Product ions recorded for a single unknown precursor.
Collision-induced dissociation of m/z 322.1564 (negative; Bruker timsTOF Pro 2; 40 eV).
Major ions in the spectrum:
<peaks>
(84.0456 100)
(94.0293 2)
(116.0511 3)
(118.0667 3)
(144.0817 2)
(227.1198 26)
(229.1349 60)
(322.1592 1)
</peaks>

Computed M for [M-H]-: 322.1564 + 1.0073 = 323.1637
Considering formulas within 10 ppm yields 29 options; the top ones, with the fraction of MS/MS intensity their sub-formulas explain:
C19H21N3O2 +0.9 ppm, 98%
C9H19F2N9O2 +2.2 ppm, 97%
C16H22FN3O3 -2.6 ppm, 98%
C12H18FN9O +5.7 ppm, 98%
C16H25N3O2S -9.5 ppm, 98%
Candidate C19H21N3O2 preferred (+0.9 ppm, RDBE 11); candidates such as C16H22FN3O3 achieve the same coverage only with more heteroatom kinds.
Annotated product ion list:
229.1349 C14H17N2O-, loss of C5H3NO
227.1198 C14H15N2O-, loss of C5H5NO
116.0511 C8H6N-, loss of C11H14N2O2
84.0456 C4H6NO-, loss of C15H14N2O
Candidate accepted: O=C1CCCN1CCC1CN(C(=O)c2cc[nH]c2)c2ccccc21, C19H21N3O2.
This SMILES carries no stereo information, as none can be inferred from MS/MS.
